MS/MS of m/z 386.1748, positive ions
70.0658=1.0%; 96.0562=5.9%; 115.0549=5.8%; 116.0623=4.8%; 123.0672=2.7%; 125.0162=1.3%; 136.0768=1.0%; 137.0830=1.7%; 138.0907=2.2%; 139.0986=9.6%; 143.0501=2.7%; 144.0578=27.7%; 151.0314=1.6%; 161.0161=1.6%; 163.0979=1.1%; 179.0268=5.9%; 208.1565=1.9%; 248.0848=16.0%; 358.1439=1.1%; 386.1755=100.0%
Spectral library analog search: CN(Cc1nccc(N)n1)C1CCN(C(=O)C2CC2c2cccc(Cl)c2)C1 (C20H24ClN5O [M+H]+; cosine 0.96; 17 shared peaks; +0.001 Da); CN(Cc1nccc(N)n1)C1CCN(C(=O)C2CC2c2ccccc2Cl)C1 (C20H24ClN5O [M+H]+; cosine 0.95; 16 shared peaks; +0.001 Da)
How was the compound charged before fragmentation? [M+H]+
Candidate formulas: C20H24ClN5O (+1.5 ppm), C19H25F2NO5 (-6.6 ppm), C12H25F2N7O3S (-8.4 ppm), C19H29FNO2PS (+9.0 ppm), C20H23N3O5 (+9.7 ppm); 82 CHNOPSFCl formulas within 10 ppm
Neutral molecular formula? C20H24ClN5O
Identify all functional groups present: amide, tertiary amine, benzene ring, pyrrolidine, pyrimidine, aryl chloride
Propose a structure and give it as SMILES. CN(Cc1nccc(N)n1)C1CCN(C(=O)C2CC2c2ccc(Cl)cc2)C1
Which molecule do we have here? 2-[({1-[2-(4-chlorophenyl)cyclopropanecarbonyl]pyrrolidin-3-yl}(methyl)amino)methyl]pyrimidin-4-amine
Instrument: Bruker timsTOF Pro 2
CE: 20/40/60 eV combined
Collision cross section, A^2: 196.5
